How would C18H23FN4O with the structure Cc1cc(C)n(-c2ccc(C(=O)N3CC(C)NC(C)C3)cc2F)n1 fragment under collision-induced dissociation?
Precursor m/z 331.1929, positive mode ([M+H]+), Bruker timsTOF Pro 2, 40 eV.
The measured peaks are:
pic 148.056 intensité 8;
pic 169.077 intensité 4;
pic 176.051 intensité 7;
pic 189.082 intensité 18;
pic 217.078 intensité 100;
pic 219.090 intensité 5;
pic 246.103 intensité 5;
pic 331.193 intensité 22
Collision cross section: 188.6
